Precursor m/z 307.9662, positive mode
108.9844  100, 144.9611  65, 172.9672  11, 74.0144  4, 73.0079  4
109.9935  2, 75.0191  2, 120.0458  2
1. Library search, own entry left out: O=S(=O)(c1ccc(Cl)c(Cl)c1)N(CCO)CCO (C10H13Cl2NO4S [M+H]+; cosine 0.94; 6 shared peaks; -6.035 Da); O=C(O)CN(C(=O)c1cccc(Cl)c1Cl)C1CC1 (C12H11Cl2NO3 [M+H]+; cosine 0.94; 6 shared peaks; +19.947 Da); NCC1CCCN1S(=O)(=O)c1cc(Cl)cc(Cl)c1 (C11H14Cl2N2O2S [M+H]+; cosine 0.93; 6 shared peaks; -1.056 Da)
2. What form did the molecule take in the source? [M+H]+
3. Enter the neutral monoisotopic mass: 306.9585
4. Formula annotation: C9H7Cl2N3O3S
5. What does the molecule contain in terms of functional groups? sulfonamide, benzene ring, aryl chloride
6. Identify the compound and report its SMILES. Cc1nonc1NS(=O)(=O)c1cc(Cl)cc(Cl)c1
7. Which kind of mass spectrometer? Bruker timsTOF Pro 2
8. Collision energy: 60 eV
9. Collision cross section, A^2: 164.2
